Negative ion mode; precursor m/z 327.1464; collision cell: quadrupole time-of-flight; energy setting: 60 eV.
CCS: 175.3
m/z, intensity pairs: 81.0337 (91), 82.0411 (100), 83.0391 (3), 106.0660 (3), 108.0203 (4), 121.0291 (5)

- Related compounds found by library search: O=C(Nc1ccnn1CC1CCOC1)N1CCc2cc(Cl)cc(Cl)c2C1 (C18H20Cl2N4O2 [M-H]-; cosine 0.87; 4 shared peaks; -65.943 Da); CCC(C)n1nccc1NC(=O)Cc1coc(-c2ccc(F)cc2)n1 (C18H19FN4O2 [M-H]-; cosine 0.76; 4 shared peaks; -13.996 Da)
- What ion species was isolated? [M-H]-
- Formulas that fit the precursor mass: C17H20N4O3 (+0.4 ppm), C12H23F3N4OS (-2.4 ppm), C14H30Cl2N2S (+9.1 ppm), C9H21FN6O6 (+9.2 ppm); 44 CHNOPSFCl formulas within 10 ppm
- Molecular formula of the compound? C17H20N4O3
- Identify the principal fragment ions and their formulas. 121.0291 C7H5O2-, 108.0203 C4H2N3O-, 82.0411 C3H4N3-
- Suggested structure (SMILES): CC(C1CC1)n1cc(NC(=O)NCc2ccc(C(=O)O)cc2)cn1
